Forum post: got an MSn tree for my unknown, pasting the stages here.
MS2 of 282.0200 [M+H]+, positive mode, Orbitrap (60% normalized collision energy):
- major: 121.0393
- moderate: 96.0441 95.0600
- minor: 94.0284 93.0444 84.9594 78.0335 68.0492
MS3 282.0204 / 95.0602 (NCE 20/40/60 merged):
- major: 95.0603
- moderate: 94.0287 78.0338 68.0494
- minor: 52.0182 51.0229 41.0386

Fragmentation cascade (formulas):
C12H10Cl2N3O+, minus C7H3Cl2NO gives C5H7N2+
Q: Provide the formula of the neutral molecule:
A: C12H9Cl2N3O
Q: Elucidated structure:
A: O=C(Nc1cccnc1)Nc1cc(Cl)ccc1Cl
